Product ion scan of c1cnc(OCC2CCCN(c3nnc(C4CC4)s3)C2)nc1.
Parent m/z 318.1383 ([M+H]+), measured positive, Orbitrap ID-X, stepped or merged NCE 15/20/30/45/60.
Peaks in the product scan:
Big peaks (over 30%) | 222.1060 [C11H16N3S+]
Mid-size peaks (5 to 30%) | 95.0602 [C5H7N2+]; 125.0167 [C5H5N2S+]; 128.0273 [C4H6N3S+]; 154.0431 [C6H8N3S+]; 168.0589 [C7H10N3S+]; 182.0745 [C8H12N3S+]; 318.1383 [C15H20N5OS+]
